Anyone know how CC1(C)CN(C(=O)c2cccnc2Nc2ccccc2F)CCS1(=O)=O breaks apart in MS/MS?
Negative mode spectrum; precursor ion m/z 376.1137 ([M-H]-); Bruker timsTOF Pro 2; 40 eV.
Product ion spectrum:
mz 63.9629 intensity 5
mz 90.9870 intensity 86
mz 91.0298 intensity 4
mz 157.0403 intensity 5
mz 167.0618 intensity 91
mz 185.0516 intensity 2
mz 211.0020 intensity 3
mz 212.0064 intensity 7
mz 236.0823 intensity 45
mz 264.1134 intensity 100
mz 284.1227 intensity 4
